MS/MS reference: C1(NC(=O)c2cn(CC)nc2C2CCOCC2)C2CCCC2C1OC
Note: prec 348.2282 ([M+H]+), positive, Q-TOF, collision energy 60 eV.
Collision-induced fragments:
163.0868=39 <C9H11N2O+>; 161.1078=53 <C10H13N2+>; 137.0712=32 <C7H9N2O+>; 135.0917=38 <C8H11N2+>; 135.0555=50 <C7H7N2O+>; 133.0763=100 <C8H9N2+>; 132.0683=29 <C8H8N2+>; 109.0763=36 <C6H9N2+>; 109.0400=45; 107.0611=47 <C6H7N2+>; 106.0654=59 <C7H8N+>; 80.0496=50 <C5H6N+>
Ion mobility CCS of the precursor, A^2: 185.7
